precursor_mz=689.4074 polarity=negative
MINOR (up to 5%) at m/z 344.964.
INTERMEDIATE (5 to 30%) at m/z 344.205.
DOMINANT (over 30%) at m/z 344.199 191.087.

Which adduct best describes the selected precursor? [2M-H]-. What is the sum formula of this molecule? C16H31N3O3S. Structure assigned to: N-cyclooctyl-2-(methanesulfonamidomethyl)piperidine-1-carboxamide. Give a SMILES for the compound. CS(=O)(=O)NCC1CCCCN1C(=O)NC1CCCCCCC1. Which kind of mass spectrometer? Bruker timsTOF Pro 2. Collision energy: stepped 20/40/60 eV.
